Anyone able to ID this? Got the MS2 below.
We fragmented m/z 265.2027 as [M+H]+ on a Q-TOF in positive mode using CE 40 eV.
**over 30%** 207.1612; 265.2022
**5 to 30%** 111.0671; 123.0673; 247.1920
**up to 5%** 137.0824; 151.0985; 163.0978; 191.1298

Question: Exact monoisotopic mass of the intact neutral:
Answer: 264.1950
Question: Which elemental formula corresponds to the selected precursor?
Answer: C14H25N4O+
Question: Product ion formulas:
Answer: 247.1920 C14H23N4+, 207.1612 C11H19N4+, 123.0673 C5H7N4+
Question: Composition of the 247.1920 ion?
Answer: C14H23N4+
Question: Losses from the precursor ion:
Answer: H2O (water) to 247.1920
Question: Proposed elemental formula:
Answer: C14H24N4O
Question: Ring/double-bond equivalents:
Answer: 5
Question: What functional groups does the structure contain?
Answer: alcohol, piperidine, pyrimidine
Question: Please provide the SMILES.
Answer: CC(CO)Nc1nccc(N2CCCC(C)(C)C2)n1
Question: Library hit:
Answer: 2-{[4-(3,3-dimethylpiperidin-1-yl)pyrimidin-2-yl]amino}propan-1-ol
